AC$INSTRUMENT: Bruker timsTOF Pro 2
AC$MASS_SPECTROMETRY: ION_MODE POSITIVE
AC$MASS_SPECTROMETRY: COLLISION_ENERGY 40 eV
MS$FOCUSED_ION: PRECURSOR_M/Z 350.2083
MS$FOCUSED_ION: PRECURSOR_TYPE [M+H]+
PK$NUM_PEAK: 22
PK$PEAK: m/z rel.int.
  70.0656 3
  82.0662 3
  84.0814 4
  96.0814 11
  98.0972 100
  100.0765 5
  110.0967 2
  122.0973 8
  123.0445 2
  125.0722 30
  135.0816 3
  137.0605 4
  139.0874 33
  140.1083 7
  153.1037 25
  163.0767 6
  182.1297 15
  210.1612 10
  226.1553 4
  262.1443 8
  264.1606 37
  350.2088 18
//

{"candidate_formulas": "C11H27N9O2S (+0.5 ppm), C18H27N3O4 (+2.5 ppm), C16H29F2N3OS (+3.1 ppm), C23H27NO2 (-9.0 ppm); 29 CHNOPSFCl formulas within 10 ppm", "formula": "C18H27N3O4", "fragments": "264.1606 C15H22NO3+; 153.1037 C8H13N2O+; 139.0874 C7H11N2O+; 125.0722 C6H9N2O+; 98.0972 C6H12N+", "smiles": "O(C)c1ccc(OCC(O)CN2CCC(N3CCNC3=O)CC2)cc1"}
